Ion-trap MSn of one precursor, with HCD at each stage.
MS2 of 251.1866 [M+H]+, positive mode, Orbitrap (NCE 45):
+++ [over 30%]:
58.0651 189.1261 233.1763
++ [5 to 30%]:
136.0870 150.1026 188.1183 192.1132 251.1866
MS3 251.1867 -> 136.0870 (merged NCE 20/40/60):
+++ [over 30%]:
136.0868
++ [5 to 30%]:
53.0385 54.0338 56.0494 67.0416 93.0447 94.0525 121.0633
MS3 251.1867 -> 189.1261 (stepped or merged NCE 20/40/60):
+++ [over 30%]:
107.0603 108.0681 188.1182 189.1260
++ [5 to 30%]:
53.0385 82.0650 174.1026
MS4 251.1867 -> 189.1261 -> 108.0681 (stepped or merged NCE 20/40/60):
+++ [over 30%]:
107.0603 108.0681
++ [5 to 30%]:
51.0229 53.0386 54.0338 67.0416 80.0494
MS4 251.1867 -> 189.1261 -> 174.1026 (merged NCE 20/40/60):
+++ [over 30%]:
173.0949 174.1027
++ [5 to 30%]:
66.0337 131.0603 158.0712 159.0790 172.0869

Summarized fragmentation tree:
C13H23N4O+ -(C6H13NO)-> C7H10N3+
C13H23N4O+ -(C2H8NO)-> C11H15N3+ -(C5H7N)-> C6H8N2+
C13H23N4O+ -(C2H8NO)-> C11H15N3+ -(CH3)-> C10H12N3+
- Which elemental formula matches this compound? C13H22N4O
- Identify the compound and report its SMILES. CCc1cc(N2CCC(O)(CN(C)C)C2)ncn1
